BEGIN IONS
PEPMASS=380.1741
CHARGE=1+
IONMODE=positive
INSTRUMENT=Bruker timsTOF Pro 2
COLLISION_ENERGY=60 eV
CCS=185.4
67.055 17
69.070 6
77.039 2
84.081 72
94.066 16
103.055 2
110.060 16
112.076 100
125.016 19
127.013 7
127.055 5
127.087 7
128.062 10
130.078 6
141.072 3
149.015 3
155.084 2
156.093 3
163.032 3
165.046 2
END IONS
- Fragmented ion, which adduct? [M+H]+
- If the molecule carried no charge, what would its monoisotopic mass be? 379.1663
- Annotated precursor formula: C19H27ClN3O3+
- Write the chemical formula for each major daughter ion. 125.016 C7H6Cl+; 112.076 C6H10NO+; 94.066 C6H8N+; 84.081 C5H10N+; 67.055 C5H7+
- What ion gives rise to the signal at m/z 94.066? C6H8N+
- Which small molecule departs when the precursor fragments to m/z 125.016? C12H21N3O3
- Which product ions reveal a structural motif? 125.016 = chlorobenzyl, 84.081 = tetrahydropyridinium (piperidine type)
- Molecular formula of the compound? C19H26ClN3O3
- Number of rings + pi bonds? 8
- Which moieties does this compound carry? amide, urea, benzene ring, piperidine, aryl chloride
- Can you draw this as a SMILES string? c1c(Cl)cccc1C1(CNC(=O)N2CCC(C(N)=O)CC2)CCOCC1
